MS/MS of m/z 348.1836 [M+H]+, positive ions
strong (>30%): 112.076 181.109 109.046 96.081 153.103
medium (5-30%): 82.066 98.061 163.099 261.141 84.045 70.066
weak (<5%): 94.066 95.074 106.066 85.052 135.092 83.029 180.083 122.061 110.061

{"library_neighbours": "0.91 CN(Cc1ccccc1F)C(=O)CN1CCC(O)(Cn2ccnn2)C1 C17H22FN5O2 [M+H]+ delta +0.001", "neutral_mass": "347.1758", "candidate_formulas": "C9H24ClF2N9O (+0.8 ppm), C11H28Cl2FN7 (-1.2 ppm), C17H22FN5O2 (+1.6 ppm), C17H30FNOS2 (+3.0 ppm), C12H25N7O3S (+6.8 ppm); 40 CHNOPSFCl formulas within 10 ppm", "formula": "C17H22FN5O2", "precursor_ion": "C17H23FN5O2+", "fragments": "112.076 C6H10NO+; 109.046 C7H6F+; 96.081 C6H10N+", "smiles": "CN(Cc1ccc(F)cc1)C(=O)CN1CCC(O)(Cn2ccnn2)C1", "instrument": "Bruker timsTOF Pro 2", "collision_energy": "40 eV", "ccs": "182.4"}
